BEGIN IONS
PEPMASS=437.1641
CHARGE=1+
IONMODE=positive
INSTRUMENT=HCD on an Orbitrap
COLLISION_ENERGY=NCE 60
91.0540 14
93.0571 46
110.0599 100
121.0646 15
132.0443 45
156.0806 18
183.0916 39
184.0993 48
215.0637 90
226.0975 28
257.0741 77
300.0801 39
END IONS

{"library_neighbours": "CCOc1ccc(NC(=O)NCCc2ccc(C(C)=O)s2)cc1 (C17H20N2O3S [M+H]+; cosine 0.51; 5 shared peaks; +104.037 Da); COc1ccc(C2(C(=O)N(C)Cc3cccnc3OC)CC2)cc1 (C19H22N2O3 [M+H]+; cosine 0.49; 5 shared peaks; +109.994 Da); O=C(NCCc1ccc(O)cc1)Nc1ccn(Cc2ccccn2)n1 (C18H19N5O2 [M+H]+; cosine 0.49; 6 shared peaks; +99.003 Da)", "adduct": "[M+H]+", "neutral_mass": "436.1569", "formula": "C23H24N4O3S", "smiles": "COc1ccccc1CNC(=O)CSc1nc(=O)n(Cc2ccccn2)c2c1CCC2"}
